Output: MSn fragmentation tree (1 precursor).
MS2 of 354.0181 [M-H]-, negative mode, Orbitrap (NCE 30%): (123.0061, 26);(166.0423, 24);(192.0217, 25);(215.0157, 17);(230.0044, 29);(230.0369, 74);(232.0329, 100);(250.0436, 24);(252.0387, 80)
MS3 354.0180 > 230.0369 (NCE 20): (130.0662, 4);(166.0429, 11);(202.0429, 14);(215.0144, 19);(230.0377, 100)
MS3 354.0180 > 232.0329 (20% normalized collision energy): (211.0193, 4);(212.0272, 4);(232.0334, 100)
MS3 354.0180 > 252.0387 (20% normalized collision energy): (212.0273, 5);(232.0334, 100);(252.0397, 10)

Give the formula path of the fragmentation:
C13H12ClF3NO3S- -(FH3O3S)-> C13H9ClF2N-
{"formula": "C13H13ClF3NO3S", "smiles": "CN(C(=O)CCC(F)(F)F)C1CS(=O)(=O)c2ccc(Cl)cc21"}
